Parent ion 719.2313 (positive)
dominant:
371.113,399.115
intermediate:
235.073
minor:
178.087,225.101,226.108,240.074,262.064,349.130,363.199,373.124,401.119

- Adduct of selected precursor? [2M+Na]+
- Write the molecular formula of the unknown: C19H16N4O3
- Count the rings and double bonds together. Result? 14
- Assigned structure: O=C(Nc1ccc(NC(=O)c2cc(C3CC3)on2)cn1)c1ccccc1
- Instrument: Bruker timsTOF Pro 2
- Collision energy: 60 eV
- Collision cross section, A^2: 278.3
